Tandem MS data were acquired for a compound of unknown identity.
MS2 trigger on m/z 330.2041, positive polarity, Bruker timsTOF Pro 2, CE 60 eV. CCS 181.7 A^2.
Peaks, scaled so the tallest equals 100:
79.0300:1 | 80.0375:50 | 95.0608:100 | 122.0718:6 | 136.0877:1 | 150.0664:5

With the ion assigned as [M+H]+, the free molecule has mass 330.2041 - 1.0073 = 329.1968.
Mass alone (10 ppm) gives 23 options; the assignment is C16H23N7O, error +1.3 ppm, RDBE 9.
Peak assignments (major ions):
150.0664 C7H8N3O+, loss of C9H16N4
122.0718 C6H8N3+, loss of C10H16N4O
95.0608 C5H7N2+, loss of C11H17N5O
80.0375 C4H4N2+, loss of C12H20N5O
Confirmed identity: 5-[3-(4-ethyl-4H-1,2,4-triazol-3-yl)piperidine-1-carbonyl]-N,N-dimethylpyrazin-2-amine, C16H23N7O, CCn1cnnc1C1CCCN(C(=O)c2cnc(N(C)C)cn2)C1
